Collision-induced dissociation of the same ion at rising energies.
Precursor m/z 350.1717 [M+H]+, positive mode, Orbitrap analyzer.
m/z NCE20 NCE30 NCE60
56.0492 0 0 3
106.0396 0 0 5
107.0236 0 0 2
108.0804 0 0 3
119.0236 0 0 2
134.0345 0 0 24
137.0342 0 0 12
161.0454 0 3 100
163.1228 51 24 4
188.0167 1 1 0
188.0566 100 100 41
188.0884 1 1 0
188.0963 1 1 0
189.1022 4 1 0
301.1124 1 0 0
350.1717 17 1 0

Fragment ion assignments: 188.0566 C8H6N5O+; 163.1228 C10H15N2+; 134.0345 C6H4N3O+
Based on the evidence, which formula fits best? C18H19N7O
Report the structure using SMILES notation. O=C(Nc1ccc(-n2nccn2)nc1)N1CCC(c2cccnc2)CC1
Exam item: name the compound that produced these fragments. 4-(pyridin-3-yl)-N-[6-(2H-1,2,3-triazol-2-yl)pyridin-3-yl]piperidine-1-carboxamide
